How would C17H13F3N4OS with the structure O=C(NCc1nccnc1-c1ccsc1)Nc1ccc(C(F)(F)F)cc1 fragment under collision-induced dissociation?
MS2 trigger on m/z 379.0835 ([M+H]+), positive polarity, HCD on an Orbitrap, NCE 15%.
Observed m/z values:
175.032	199
192.059	999
218.038	395
379.083	164
